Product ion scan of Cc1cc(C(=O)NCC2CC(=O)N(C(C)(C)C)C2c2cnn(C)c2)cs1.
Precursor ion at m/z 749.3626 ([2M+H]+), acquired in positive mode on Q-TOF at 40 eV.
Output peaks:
strong (>30%): 178.0984 222.1612 234.1614
medium (5-30%): 166.0986
